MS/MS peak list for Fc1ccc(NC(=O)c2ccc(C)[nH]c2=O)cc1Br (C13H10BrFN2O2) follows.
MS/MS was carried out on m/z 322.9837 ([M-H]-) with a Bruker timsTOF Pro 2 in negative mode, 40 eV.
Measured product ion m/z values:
66.0352 / 0.021 | 78.9196 / 1.000 | 108.0462 / 0.621 | 134.0232 / 0.031 | 187.9514 / 0.440 | 322.9850 / 0.249
CCS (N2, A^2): 161.6
